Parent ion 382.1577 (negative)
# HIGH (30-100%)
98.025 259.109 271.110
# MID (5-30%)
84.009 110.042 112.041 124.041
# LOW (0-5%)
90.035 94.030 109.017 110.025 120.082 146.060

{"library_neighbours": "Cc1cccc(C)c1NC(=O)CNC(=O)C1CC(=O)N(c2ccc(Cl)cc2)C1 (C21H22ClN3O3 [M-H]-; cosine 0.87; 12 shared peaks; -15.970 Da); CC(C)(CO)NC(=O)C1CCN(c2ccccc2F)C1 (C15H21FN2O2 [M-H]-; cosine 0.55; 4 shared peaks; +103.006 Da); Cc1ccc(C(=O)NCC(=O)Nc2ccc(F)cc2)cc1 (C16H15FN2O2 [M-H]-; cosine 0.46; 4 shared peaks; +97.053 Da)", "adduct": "[M-H]-", "candidate_formulas": "C22H26NO3P (-0.1 ppm), C23H26ClNO2 (-0.6 ppm), C21H22FN3O3 (+1.2 ppm), C21H25N3O2S (-4.6 ppm); 83 CHNOPSFCl formulas within 10 ppm", "formula": "C21H22FN3O3", "fragments": "271.110 C15H15N2O3-; 259.109 C14H15N2O3-; 124.041 C6H6NO2-; 110.042 C6H5FN-; 98.025 C4H4NO2-", "rdbe": "12", "groups": "amide; lactam; benzene ring; aryl fluoride", "smiles": "Cc1cccc(NC(=O)CNC(=O)C2CC(=O)N(c3ccccc3F)C2)c1C", "instrument": "Bruker timsTOF Pro 2", "collision_energy": "20/40/60 eV combined", "ccs": "189.6"}
